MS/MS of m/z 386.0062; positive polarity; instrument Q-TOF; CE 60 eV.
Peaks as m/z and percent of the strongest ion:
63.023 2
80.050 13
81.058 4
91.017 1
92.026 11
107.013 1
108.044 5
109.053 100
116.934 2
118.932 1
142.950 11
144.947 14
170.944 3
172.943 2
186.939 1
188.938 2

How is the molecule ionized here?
[M+H]+
Empirical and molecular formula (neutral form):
C15H16BrNO4S
Proposed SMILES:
CCCOc1cc(S(=O)(=O)Nc2ccccc2O)ccc1Br
